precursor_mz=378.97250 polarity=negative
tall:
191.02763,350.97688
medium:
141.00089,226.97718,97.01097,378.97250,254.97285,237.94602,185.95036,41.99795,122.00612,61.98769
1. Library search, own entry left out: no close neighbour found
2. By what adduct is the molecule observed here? [M-H]-
3. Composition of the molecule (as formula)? C16H10Cl2N2O3S
4. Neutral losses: CO (carbon monoxide) to 350.97688
5. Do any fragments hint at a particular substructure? 41.99795 = cyanate
6. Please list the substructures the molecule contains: amide; benzene ring; thiophene; aryl chloride
7. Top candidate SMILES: Cc1cc(C(=O)NN=Cc2coc3c(Cl)cc(Cl)cc3c2=O)cs1
8. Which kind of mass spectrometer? Orbitrap ID-X
9. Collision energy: stepped or merged NCE 20/30/60
